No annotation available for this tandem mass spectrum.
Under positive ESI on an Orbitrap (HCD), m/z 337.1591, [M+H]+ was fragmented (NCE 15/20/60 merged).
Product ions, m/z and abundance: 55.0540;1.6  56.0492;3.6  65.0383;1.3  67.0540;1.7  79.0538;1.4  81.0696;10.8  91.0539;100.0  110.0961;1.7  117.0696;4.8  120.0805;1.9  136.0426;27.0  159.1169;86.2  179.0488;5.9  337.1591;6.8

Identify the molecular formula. C17H24N2O3S
Please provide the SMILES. O=C(NC(c1ccccc1)C1CCCC1)N1CCS(=O)(=O)CC1
